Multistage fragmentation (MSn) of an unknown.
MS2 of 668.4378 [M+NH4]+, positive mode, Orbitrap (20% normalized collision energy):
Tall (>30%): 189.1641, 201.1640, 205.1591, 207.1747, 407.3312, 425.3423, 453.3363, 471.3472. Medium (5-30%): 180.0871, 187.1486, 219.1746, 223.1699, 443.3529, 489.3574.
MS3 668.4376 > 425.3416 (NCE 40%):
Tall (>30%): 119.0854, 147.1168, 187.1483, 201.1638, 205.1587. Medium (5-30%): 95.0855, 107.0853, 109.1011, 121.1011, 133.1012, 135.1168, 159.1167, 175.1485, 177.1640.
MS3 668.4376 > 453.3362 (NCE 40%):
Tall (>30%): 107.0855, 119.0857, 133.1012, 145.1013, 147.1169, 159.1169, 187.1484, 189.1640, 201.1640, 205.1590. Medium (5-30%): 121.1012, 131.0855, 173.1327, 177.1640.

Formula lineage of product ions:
C36H62NO10+ -(C7H17NO8)-> C29H45O2+
C36H62NO10+ -(C6H17NO7)-> C30H45O3+
formula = C36H58O10
smiles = CC1CCC2(C(=O)OC3OC(CO)C(O)C(O)C3O)CCC3(C)C(=CCC4C5(C)CC(O)C(O)C(C)(C)C5CCC43C)C2C1(C)O
